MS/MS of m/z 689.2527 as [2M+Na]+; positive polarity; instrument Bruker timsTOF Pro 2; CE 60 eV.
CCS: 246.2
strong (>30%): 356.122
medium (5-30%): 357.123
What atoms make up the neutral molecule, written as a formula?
C16H19N3O5
Q: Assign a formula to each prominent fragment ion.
356.122 C16H19N3NaO5+
